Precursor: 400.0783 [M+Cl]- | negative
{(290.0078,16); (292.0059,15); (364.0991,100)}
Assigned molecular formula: C21H19NO3S. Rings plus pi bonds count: 13. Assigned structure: Cc1ccc(C(=O)COc2cccc(NC(=O)c3cccs3)c2)cc1C. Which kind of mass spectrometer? Orbitrap ID-X. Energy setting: NCE 15.
